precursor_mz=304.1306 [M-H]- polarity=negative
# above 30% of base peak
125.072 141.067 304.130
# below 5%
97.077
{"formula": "C15H19N3O4", "groups": "amide; methoxy; benzene ring", "smiles": "CCCCC(=O)Nc1nonc1-c1ccc(OC)c(OC)c1", "instrument": "Bruker timsTOF Pro 2", "collision_energy": "20/40/60 eV combined", "ccs": "173.9"}
